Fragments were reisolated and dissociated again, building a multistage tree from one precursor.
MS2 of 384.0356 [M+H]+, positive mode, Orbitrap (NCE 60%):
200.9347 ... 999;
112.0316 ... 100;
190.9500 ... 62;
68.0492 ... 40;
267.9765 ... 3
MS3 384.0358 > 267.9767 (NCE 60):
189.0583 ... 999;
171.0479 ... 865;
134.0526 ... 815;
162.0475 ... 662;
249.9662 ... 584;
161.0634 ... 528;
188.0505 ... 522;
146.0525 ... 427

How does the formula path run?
C15H16BrFN3O3+ -(C4H8N2O2)-> C11H8BrFNO+
Formula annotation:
C15H15BrFN3O3
Translate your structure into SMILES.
CCc1nnc(C2CC(O)CN2C(=O)c2cc(F)cc(Br)c2)o1
